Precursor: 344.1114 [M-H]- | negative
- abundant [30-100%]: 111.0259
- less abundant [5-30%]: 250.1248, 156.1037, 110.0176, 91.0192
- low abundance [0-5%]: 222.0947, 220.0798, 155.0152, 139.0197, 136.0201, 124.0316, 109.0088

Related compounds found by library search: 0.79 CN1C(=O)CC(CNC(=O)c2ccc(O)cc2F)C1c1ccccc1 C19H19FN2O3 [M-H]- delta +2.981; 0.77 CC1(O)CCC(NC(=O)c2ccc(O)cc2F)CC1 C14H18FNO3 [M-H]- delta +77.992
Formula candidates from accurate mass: C16H18F3NO4 (-0.3 ppm), C10H20FN3O9 (+0.9 ppm), C11H21F2N3O5S (+4.9 ppm); 69 CHNOPSFCl formulas within 10 ppm
Formula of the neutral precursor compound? C16H18F3NO4
Top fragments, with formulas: 250.1248 C14H17FNO2-, 156.1037 C8H14NO2-, 136.0201 C7H3FNO-, 110.0176 C6H3FO-, 91.0192 C6H3O-
Enter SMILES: c1(C(=O)N2CCCC(CCC(=O)O)C2)ccc(F)cc1OC(F)F
Which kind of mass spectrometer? Bruker timsTOF Pro 2
CE: 60 eV
CCS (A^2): 169.0
